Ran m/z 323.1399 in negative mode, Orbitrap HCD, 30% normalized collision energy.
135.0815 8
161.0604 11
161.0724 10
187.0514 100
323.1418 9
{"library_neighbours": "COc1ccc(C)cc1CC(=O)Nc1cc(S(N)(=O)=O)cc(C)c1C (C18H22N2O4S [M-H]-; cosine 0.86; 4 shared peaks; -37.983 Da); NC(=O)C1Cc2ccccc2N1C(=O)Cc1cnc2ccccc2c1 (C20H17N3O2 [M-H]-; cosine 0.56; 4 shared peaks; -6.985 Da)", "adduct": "[M-H]-", "formula": "C19H20N2O3", "rdbe": "11", "smiles": "COc1cc(CC(=O)Nc2cccc3c2CCNC3=O)ccc1C"}
